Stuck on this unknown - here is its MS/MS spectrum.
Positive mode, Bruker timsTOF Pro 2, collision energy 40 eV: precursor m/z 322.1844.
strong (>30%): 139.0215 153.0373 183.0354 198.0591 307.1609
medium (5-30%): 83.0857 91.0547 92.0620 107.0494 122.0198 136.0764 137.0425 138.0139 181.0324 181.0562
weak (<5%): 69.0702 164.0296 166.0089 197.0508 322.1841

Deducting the [M+H]+ adduct from the precursor gives 322.1844 - 1.0073 = 321.1771 Da.
A 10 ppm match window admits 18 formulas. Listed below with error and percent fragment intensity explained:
C16H21F2N5 +1.9 ppm, 60%
C18H27NO2S +2.7 ppm, 97%
C10H23N7O5 +3.3 ppm, 74%
C11H24FN7OS +7.5 ppm, 46%
Highest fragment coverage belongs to C18H27NO2S, which deviates by +2.7 ppm and has RDBE 6.
Major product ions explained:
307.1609 C17H25NO2S+, loss of a methyl radical (CH3)
198.0591 C9H12NO2S+, loss of C9H16
183.0354 C8H9NO2S+, loss of C10H19
181.0324 C9H9O2S+, loss of C9H19N
153.0373 C8H9OS+, loss of C10H19NO
139.0215 C7H7OS+, loss of C11H21NO
138.0139 C7H6OS+, loss of C11H22NO
137.0425 C8H9S+, loss of C10H19NO2
83.0857 C6H11+, loss of C12H17NO2S
Taken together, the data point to CS(=O)c1ccc(CC(=O)NCC2(C)CCCCCC2)cc1 (C18H27NO2S).
